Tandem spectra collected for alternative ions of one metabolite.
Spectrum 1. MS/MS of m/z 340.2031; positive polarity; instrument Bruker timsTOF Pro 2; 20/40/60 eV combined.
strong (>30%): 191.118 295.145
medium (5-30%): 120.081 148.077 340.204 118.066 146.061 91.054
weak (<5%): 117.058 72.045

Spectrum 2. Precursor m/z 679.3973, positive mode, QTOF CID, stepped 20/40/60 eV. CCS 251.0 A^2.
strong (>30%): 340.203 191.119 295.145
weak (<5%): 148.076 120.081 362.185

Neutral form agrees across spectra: 339.1958 from 340.2031 as [M+H]+, 339.1950 from 679.3973 as [2M+H]+.
Question: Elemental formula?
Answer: C20H25N3O2
Question: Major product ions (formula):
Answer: from the [2M+H]+ precursor, 340.203 C20H26N3O2+, 295.145 C18H19N2O2+, 191.119 C11H15N2O+, 148.076 C9H10NO+
Question: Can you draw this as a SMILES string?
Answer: CCc1ccccc1NC(=O)CNc1cc(C(=O)N(C)C)ccc1C
